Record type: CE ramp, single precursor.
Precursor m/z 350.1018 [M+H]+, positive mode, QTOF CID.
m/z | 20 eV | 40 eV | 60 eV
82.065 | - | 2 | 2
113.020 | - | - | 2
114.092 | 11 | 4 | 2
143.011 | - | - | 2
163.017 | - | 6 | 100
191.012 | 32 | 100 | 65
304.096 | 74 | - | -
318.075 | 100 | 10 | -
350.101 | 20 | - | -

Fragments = 318.075 C14H12F4NO3+, 304.096 C14H14F4NO2+, 114.092 C6H12NO+
Formula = C15H15F4NO4
Smiles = COCC1(C(=O)O)CCCN1C(=O)c1ccc(F)cc1C(F)(F)F
Name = 1-[4-fluoro-2-(trifluoromethyl)benzoyl]-2-(methoxymethyl)pyrrolidine-2-carboxylic acid
